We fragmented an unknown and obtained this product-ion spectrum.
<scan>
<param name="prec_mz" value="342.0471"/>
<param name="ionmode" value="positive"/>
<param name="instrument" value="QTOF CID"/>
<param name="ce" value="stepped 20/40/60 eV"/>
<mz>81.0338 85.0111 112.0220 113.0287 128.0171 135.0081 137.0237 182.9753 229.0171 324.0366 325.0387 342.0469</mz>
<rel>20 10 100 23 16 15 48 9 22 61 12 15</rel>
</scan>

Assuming [M+H]+, subtracting the adduct gives 342.0471 - 1.0073 = 341.0398 Da for the neutral.
Mass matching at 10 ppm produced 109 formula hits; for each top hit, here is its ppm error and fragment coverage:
C12H9F2N5O3S +1.2 ppm, 96%
C7H12F5N5OS2 -1.5 ppm, 96%
C14H15NO5S2 +1.9 ppm, 96%
Candidate C14H15NO5S2 preferred (+1.9 ppm, RDBE 8); candidates such as C12H9F2N5O3S achieve the same coverage only with more heteroatom kinds.
Peak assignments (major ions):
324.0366 C14H14NO4S2+, loss of water (H2O)
229.0171 C9H9O5S+, loss of C5H7NS
182.9753 C7H3O4S+, loss of C7H13NOS
137.0237 C7H5O3+, loss of C7H11NO2S2
135.0081 C7H3O3+, loss of C7H13NO2S2
112.0220 C5H6NS+, loss of C9H10O5S
85.0111 C4H5S+, loss of C10H11NO5S
These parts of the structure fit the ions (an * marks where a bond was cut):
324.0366 *C(=O)c1cc(S(=O)(=O)Nc2cscc2C)ccc1OCC
229.0171 *S(=O)(=O)c1ccc(OCC)c(C(=O)O)c1
182.9753 *c1ccc(S(*)(=O)=O)cc1C(=O)O
137.0237 *Oc1ccc(*)cc1C(=O)O
Structure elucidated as N(c1cscc1C)S(=O)(=O)c1ccc(OCC)c(C(=O)O)c1; its formula is C14H15NO5S2.
